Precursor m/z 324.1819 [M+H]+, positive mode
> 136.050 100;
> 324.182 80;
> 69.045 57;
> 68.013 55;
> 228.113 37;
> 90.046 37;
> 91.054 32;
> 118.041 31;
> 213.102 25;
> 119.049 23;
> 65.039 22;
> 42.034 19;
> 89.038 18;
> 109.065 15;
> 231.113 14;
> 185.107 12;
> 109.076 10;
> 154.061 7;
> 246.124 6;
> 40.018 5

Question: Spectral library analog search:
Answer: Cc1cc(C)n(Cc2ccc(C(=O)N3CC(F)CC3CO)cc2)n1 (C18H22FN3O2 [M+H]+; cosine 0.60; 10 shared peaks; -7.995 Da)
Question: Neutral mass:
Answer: 323.1746
Question: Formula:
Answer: C18H21N5O
Question: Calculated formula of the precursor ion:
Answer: C18H22N5O+
Question: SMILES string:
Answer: Cc1cc(C)n(Cc2cccc(C(=O)Nc3c(C)n[nH]c3C)c2)n1
Question: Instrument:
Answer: Orbitrap ID-X, MSn scans merged into one pseudo-MS2
Question: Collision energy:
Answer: merged NCE 20/30/40/60
